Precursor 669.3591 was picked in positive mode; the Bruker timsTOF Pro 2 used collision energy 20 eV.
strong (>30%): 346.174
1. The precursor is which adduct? [2M+Na]+
2. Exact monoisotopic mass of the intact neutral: 323.1845
3. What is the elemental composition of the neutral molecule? C16H25N3O4
